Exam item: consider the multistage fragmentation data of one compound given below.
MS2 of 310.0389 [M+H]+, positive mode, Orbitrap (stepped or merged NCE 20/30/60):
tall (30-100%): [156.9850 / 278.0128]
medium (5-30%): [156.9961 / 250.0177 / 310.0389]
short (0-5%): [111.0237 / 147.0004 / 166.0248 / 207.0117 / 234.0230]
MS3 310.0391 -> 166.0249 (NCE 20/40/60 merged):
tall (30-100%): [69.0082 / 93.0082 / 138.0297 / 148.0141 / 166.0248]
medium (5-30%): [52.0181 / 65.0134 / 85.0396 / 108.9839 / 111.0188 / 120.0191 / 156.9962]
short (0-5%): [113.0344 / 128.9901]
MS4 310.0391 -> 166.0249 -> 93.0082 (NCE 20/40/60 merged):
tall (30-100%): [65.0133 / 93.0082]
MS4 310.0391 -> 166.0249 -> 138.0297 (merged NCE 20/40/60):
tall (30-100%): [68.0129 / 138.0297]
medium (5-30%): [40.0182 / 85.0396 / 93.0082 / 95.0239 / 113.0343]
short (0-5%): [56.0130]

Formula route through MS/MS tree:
C13H10ClFN3O3+ -(C7H6ClF)-> C6H4N3O3+ -(C2H3NO2)-> C4HN2O+
C13H10ClFN3O3+ -(C7H6ClF)-> C6H4N3O3+ -(CO)-> C5H4N3O2+
Elemental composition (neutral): C13H9ClFN3O3. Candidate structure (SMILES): COC(=O)c1nccnc1NC(=O)c1cc(Cl)ccc1F.
